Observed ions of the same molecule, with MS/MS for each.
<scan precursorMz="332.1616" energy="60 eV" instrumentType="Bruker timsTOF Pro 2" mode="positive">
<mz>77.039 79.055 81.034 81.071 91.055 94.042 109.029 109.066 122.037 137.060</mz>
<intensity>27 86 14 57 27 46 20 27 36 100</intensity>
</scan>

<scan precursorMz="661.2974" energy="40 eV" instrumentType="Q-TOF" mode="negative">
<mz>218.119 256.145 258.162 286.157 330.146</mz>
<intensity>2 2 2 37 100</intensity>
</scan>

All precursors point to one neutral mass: 331.1543 from 332.1616 as [M+H]+; 331.1523 from 661.2974 as [2M-H]-.
formula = C17H21N3O4
fragments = from the [M+H]+ precursor, 137.060 C8H9O2+, 91.055 C7H7+, 81.071 C6H9+, 79.055 C6H7+, 77.039 C6H5+
smiles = CC(C)c1occc1C(=O)N1CCC(n2cc(C(=O)O)cn2)CC1
